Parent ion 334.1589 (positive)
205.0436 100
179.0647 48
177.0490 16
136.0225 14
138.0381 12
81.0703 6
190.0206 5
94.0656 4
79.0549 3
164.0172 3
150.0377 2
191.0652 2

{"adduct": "[M+H]+", "neutral_mass": "333.1511", "formula": "C17H23N3O2S", "smiles": "COC(C)(CNC(=O)c1cc(-c2csc(C)n2)cn1C)C1CC1", "instrument": "Bruker timsTOF Pro 2", "collision_energy": "40 eV", "ccs": "190.8"}
